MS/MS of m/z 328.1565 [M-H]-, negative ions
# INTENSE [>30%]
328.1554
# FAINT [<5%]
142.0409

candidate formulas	C14H26F3NO2S (+0.4 ppm), C20H19N5 (-0.8 ppm), C12H23N7O2S (+1.2 ppm); 18 CHNOPSFCl formulas within 5 ppm
formula	C20H19N5
name	Dapivirine
smiles	Cc1cc(C)c(Nc2ccnc(Nc3ccc(C#N)cc3)n2)c(C)c1
instrument	Orbitrap ID-X
collision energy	20% (normalized)
